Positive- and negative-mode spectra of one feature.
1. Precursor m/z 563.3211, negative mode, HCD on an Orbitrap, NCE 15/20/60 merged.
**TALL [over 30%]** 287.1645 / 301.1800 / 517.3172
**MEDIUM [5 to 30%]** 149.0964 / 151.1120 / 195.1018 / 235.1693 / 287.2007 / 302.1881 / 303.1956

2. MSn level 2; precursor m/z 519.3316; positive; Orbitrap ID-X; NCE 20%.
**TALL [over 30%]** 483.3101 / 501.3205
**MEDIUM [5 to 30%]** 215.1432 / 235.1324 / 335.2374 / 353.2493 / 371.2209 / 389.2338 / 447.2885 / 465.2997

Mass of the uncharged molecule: 518.3229 from 563.3211 as [M+HCOO]-, 518.3243 from 519.3316 as [M+H]+.
Question: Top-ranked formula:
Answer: C30H46O7
Question: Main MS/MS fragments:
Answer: from the [M+HCOO]- precursor, 517.3172 C30H45O7-; 303.1956 C19H27O3-; 301.1800 C19H25O3-; 287.1645 C18H23O3-; 151.1120 C10H15O-
Question: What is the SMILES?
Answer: CC(CC(=O)CC(C)C1CC(O)C2(C)C3=C(C(=O)CC12C)C1(C)CCC(O)C(C)(C)C1CC3O)C(=O)O
